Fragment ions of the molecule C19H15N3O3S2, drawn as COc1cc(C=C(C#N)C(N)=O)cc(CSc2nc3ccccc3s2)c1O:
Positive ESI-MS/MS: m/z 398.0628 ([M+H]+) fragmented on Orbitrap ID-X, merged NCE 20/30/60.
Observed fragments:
- Abundant (above 30% of base peak): 167.994, 231.077
- Less abundant (5-30%): 103.054, 130.065, 158.060, 171.056, 186.055
- Low abundance (below 5%): 123.044, 128.049, 156.045, 214.050
